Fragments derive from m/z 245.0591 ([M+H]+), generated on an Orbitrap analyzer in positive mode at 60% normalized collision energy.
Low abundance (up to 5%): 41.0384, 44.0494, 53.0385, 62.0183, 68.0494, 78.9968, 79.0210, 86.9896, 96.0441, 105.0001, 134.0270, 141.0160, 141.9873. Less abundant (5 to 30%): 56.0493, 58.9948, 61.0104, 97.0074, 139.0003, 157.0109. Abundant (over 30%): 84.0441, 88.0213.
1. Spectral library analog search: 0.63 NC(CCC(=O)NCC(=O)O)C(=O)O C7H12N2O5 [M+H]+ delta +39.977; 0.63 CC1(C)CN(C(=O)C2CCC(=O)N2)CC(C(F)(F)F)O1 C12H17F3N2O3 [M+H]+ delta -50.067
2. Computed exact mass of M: 244.0518
3. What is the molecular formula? C9H12N2O4S
4. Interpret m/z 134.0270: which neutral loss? C5H5NO2
5. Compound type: Organic acids and derivatives > Carboxylic acids and derivatives > Amino acids, peptides, and analogues
6. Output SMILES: C(=O)(O)C1CSCN1C(=O)C1CCC(=O)N1
7. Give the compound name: Pidotimod
